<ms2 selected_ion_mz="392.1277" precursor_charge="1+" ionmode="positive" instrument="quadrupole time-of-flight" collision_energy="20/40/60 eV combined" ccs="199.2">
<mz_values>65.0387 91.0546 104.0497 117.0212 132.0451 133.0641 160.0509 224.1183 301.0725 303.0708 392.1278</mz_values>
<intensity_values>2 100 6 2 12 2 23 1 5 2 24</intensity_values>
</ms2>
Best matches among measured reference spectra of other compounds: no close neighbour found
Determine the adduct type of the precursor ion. [M+H]+
Neutral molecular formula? C21H18ClN5O
Which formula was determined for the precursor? C21H19ClN5O+
Functional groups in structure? amide; aniline nitrogen; benzene ring; aryl chloride
Output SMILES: Cn1nnc2cc(C(=O)Nc3ccc(NCc4ccccc4)c(Cl)c3)ccc21
